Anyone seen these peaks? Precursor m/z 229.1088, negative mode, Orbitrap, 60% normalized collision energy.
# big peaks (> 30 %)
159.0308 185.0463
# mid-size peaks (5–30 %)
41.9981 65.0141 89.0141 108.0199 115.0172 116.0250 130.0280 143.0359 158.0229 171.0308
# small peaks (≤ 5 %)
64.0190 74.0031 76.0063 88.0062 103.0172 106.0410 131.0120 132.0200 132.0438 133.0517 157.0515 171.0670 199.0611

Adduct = [M-H]-
Formula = C12H14N4O
Smiles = C#Cc1cnc2[nH]c(=O)n(C(CC)CC)c2n1
Name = Tirasemtiv
